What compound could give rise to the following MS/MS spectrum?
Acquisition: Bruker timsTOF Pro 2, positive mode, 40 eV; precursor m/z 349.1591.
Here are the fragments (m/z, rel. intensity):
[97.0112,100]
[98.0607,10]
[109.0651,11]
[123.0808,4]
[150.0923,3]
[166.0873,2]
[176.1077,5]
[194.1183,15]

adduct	[M+H]+
fragments	194.1183 C11H16NO2+, 176.1077 C11H14NO+, 109.0651 C7H9O+, 98.0607 C5H8NO+, 97.0112 C5H5S+
formula	C18H24N2O3S
rdbe	8
groups	amide, tertiary amine, morpholine, furan, thiophene
smiles	o1c(CC)ccc1C1COCCN1CC(=O)N(C)Cc1cccs1
name	2-[3-(5-ethylfuran-2-yl)morpholin-4-yl]-N-methyl-N-[(thiophen-2-yl)methyl]acetamide
